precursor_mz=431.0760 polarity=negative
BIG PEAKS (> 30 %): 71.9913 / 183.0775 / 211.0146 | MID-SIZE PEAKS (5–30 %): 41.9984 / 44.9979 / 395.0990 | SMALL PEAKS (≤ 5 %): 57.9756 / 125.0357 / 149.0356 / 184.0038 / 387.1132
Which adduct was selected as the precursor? [M+Cl]-
Formula: C17H18F2N4O3S
Which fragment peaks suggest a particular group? 41.9984 = cyanate
Give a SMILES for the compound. COC1CC(C(N)=O)N(CC(=O)Nc2nc(-c3ccc(F)c(F)c3)cs2)C1
Instrument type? Orbitrap ID-X, MSn scans merged into one pseudo-MS2
Which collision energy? merged NCE 20/30/40/60
